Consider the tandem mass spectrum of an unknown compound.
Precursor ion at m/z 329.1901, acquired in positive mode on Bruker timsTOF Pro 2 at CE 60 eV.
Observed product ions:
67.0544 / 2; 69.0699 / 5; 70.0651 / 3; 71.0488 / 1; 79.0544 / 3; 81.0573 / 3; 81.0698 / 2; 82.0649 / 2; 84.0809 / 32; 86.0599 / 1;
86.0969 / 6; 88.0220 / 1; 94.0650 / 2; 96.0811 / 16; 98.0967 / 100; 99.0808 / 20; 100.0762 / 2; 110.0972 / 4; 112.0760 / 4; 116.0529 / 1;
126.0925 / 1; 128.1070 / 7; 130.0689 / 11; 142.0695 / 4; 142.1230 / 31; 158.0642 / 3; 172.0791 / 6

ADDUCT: [M+H]+
FORMULA: C16H28N2O3S
SMILES: COC1CN(C(=O)CSCC(=O)N2CCCCC2)CCC1C
